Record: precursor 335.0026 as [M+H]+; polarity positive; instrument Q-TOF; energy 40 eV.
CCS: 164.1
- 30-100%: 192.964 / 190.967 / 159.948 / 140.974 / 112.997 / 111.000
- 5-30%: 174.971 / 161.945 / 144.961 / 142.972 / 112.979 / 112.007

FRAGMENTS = 174.971 C7H5Cl2O+, 159.948 C6H2Cl2O+, 144.961 C6H3Cl2+, 111.000 C6H4Cl+
FORMULA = C12H12Cl2N2O3S
SMILES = COc1c(S(=O)(=O)n2nc(C)cc2C)ccc(Cl)c1Cl
